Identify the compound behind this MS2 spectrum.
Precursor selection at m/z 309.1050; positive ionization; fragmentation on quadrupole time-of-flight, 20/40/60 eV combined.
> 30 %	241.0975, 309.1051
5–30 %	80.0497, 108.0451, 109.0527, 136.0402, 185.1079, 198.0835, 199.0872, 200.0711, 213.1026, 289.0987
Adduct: [M+H]+
Neutral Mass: 308.0972
Precursor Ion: C15H15F2N2O3+
Fragments: 241.0975 C14H13N2O2+; 109.0527 C6H7NO+; 80.0497 C5H6N+
Formula: C15H14F2N2O3
Rdbe: 9
Groups: amide, benzene ring, pyridine
Smiles: Cc1ccc(NC(=O)c2ccn(C)c(=O)c2)cc1OC(F)F
